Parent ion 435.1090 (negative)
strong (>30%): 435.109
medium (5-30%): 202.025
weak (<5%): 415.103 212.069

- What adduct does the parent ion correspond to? [M-H]-
- Anyone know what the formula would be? C20H16F4N4O3
- Precursor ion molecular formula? C20H15F4N4O3-
- Assign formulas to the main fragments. 415.103 C20H14F3N4O3-; 202.025 C9H4N3O3-
- Structure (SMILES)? Cc1cc(C(=O)N2CCC(F)(c3cccc(C(F)(F)F)c3)C2)nc2[nH]c(=O)[nH]c(=O)c12
- MS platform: Orbitrap ID-X
- CE: NCE 20
